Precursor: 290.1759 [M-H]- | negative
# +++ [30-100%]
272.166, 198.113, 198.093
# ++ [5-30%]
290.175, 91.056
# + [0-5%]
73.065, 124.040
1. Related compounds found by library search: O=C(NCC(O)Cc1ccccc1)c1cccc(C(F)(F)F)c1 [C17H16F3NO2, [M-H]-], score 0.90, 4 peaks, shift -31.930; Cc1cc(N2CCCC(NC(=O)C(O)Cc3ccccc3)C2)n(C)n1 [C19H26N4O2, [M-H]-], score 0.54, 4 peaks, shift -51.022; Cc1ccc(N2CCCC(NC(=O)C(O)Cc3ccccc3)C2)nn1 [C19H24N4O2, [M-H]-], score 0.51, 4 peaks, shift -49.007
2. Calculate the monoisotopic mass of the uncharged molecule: 291.1834
3. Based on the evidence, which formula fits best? C17H25NO3
4. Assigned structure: c1ccccc1CC(O)C(=O)NC1CC(OC(C)(C)C)C1
5. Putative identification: (2S)-N-[3-(tert-butoxy)cyclobutyl]-2-hydroxy-3-phenylpropanamide
6. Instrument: Bruker timsTOF Pro 2
7. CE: 20 eV
8. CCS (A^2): 181.7
